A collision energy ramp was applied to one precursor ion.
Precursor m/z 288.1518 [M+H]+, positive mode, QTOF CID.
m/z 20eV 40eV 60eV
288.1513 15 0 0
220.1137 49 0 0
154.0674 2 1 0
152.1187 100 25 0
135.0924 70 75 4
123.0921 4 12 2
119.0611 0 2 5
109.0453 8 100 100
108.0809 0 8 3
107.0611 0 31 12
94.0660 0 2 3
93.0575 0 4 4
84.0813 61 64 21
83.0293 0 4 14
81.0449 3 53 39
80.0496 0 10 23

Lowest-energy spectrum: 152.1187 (C8H14N3+) on top. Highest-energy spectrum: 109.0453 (C7H6F+) on top.
Q: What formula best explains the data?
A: C16H18FN3O
Q: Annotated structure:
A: O=C(Cc1ccccc1F)N1CCCCC1c1cn[nH]c1
